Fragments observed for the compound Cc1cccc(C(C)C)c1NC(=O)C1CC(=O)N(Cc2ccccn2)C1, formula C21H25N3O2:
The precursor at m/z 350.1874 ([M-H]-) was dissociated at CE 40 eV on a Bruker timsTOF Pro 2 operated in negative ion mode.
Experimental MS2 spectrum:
133.0410 = 5 (C7H5N2O-) / 148.1136 = 32 (C10H14N-) / 184.1125 = 25 (C13H14N-) / 189.0667 = 12 (C10H9N2O2-) / 198.1286 = 21 (C14H16N-) / 202.1239 = 74 (C13H16NO-) / 212.1084 = 8 (C14H14NO-) / 229.1096 = 8 (C14H15NO2-) / 230.1189 = 100 (C14H16NO2-) / 242.1185 = 8 (C15H16NO2-) / 332.1767 = 8 (C21H22N3O-) / 350.1890 = 20 (C21H24N3O2-)
